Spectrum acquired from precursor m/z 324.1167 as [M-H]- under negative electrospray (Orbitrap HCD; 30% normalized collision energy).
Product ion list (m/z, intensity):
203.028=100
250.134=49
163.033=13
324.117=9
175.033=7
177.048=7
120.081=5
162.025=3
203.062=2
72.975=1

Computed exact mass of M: 325.1249
What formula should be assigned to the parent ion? C18H18N3OS-
Assigned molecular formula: C18H19N3OS
Elucidated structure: N(C(=O)CSc1nc2ccc(C)cc2[nH]1)c1ccc(C)c(C)c1
